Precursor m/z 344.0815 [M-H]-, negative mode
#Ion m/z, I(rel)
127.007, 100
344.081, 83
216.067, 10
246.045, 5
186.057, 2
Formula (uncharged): C17H16ClN3O3
Annotated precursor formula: C17H15ClN3O3-
Structure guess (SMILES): O=C(Nc1ccc(Cl)cn1)c1ccccc1NC(=O)C1CCOC1
Instrument: Bruker timsTOF Pro 2
Collision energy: 20 eV
CCS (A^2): 178.1
